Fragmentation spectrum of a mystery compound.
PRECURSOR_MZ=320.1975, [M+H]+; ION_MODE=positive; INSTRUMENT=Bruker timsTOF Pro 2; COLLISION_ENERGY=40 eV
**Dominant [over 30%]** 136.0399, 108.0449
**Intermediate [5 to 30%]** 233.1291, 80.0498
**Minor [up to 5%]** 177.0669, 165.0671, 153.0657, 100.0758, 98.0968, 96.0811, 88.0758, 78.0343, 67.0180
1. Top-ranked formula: C17H25N3O3
2. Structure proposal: Cn1ccc(C(=O)N2CCC(CN3CCOCC3)CC2)cc1=O
